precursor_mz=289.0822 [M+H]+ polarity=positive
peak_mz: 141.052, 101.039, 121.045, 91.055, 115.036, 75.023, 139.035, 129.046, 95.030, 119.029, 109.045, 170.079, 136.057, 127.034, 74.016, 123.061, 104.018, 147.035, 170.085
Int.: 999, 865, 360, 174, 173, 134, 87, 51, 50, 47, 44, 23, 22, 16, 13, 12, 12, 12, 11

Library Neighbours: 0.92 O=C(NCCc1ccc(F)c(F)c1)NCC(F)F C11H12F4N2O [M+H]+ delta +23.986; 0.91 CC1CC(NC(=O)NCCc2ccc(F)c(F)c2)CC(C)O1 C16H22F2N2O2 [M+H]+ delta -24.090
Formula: C12H14F2N2O2S
Fragments: 141.052 C8H7F2+; 121.045 C8H6F+; 101.039 C8H5+
Diagnostic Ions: 109.045 = fluorobenzyl; 91.055 = benzyl/tropylium
Groups: amide, thioether, benzene ring, aryl fluoride
Smiles: NC(=O)CSCC(=O)NCCc1cccc(F)c1F
Instrument: Bruker timsTOF Pro 2
Collision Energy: 60 eV
Ccs: 161.0
